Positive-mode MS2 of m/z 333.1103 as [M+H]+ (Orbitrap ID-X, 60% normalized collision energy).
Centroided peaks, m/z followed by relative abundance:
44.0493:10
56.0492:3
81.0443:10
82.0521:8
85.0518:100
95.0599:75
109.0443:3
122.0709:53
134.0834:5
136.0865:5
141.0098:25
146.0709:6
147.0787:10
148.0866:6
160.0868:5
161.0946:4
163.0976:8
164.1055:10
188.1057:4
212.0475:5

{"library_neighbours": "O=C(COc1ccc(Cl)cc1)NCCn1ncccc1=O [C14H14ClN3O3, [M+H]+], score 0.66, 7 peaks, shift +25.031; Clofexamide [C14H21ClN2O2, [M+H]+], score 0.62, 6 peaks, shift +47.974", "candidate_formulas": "C12H15F3N6S (-0.2 ppm), C15H17N4O3P (-2.4 ppm), C16H17ClN4O2 (-3.0 ppm), C8H19Cl2FN8O (-3.8 ppm); 41 CHNOPSFCl formulas within 5 ppm", "formula": "C16H17ClN4O2", "groups": "amide, benzene ring, imidazole, pyrazole, aryl chloride", "smiles": "Cc1cc2n(CCNC(=O)COc3ccc(Cl)cc3)ccn2n1"}
